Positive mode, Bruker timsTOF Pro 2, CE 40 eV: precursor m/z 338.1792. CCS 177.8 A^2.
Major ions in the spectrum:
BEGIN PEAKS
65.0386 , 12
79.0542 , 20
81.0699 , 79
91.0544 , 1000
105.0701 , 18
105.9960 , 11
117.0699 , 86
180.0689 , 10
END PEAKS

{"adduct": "[M+H]+", "formula": "C18H27NO3S", "smiles": "CC(C)CS(=O)(=O)CC(=O)NC1CCCC1Cc1ccccc1"}
